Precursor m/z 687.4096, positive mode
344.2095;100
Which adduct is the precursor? [2M+H]+. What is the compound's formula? C18H25N5O2. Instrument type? Bruker timsTOF Pro 2. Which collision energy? 20 eV. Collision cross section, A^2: 257.6.
